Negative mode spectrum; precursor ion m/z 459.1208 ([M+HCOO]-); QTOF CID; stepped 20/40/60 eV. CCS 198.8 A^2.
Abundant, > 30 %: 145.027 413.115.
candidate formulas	C19H21F3N2O3S (+0.2 ppm), C23H24FO2PS (+1.8 ppm), C22H23FN2OS2 (-2.4 ppm), C22H15FN6O2 (-3.5 ppm), C15H17F3N8OS (+6.7 ppm); 224 CHNOPSFCl formulas within 10 ppm
formula	C19H21F3N2O3S
precursor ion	C20H22F3N2O5S-
fragments	413.115 C19H20F3N2O3S-
neutral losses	CH2O2 (formic acid from the adduct) to 413.115
groups	aniline nitrogen; sulfonamide; benzene ring; morpholine; trifluoromethyl
smiles	Cc1ccc(NCc2ccccc2C(F)(F)F)cc1S(=O)(=O)N1CCOCC1
